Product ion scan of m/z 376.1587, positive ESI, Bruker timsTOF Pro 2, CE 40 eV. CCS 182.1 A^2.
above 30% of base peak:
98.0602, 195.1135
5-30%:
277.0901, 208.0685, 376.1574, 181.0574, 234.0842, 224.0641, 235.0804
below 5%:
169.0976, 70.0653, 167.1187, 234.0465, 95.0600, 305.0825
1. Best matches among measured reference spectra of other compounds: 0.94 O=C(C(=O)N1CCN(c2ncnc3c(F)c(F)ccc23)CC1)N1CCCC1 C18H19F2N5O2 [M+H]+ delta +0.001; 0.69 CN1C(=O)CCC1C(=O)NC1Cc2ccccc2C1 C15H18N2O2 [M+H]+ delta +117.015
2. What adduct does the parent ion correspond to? [M+H]+
3. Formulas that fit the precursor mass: C15H20F3N5O3 (-1.1 ppm), C18H19F2N5O2 (+2.0 ppm), C10H23F2N7O4S (+3.7 ppm), C15H32Cl2NO3P (+4.6 ppm); 84 CHNOPSFCl formulas within 10 ppm
4. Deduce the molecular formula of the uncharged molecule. C18H19F2N5O2
5. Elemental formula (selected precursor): C18H20F2N5O2+
6. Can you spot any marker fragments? 70.0653 = pyrrolinium (proline/pyrrolidine immonium)
7. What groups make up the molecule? amide, benzene ring, piperazine, pyrrolidine, pyrimidine, aryl fluoride
8. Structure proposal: O=C(C(=O)N1CCN(c2ncnc3cc(F)c(F)cc23)CC1)N1CCCC1
9. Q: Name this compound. 1-[4-(6,7-difluoroquinazolin-4-yl)piperazin-1-yl]-2-(pyrrolidin-1-yl)ethane-1,2-dione
